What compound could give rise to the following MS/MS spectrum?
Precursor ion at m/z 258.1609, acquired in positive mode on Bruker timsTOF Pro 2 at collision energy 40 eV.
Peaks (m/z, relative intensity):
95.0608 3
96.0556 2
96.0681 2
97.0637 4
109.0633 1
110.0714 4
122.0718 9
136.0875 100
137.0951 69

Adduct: [M+H]+. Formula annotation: C15H19N3O. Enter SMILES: CCc1ccccc1OCc1nnc2n1CCCC2.
